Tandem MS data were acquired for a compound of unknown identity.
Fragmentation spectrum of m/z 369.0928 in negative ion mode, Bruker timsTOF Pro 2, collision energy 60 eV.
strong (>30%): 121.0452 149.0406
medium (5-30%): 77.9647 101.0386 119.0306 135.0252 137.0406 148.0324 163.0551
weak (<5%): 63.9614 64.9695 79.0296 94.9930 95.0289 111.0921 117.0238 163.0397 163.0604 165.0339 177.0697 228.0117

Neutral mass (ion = [M-H]-): 369.0928 + 1.0073 = 370.1001 Da.
Of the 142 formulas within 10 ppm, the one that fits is C16H19FN2O5S (+0.6 ppm, RDBE 8).
Formulas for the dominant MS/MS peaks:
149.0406 C9H6FO-, loss of C7H12N2O4S
137.0406 C8H6FO-, loss of C8H12N2O4S
121.0452 C8H6F-, loss of C8H12N2O5S
101.0386 C8H5-, loss of C8H13FN2O5S
77.9647 NO2S-, loss of C16H18FNO3
Give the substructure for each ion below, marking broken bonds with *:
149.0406 *c1oc2ccc(F)cc2c1C
137.0406 *c1oc2ccc(F)cc2c1*
77.9647 *NS(*)(=O)=O
We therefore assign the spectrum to Cc1c(S(=O)(=O)NC2CCN(CC(=O)O)CC2)oc2ccc(F)cc12, a compound of formula C16H19FN2O5S.
